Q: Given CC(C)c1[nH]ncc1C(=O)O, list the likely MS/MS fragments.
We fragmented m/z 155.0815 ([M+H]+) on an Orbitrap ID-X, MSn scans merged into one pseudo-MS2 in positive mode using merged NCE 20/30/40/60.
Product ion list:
41.0384:9 "C3H5+" | 42.0337:7 | 43.0541:9 "C3H7+" | 68.0129:3 | 69.0444:43 "C3H5N2+" | 95.0238:27 "C4H3N2O+"
95.0600:6 "C5H7N2+" | 111.0915:3 "C6H11N2+" | 113.0344:38 "C4H5N2O2+" | 121.0393:3 "C6H5N2O+" | 155.0814:100 "C7H11N2O2+"
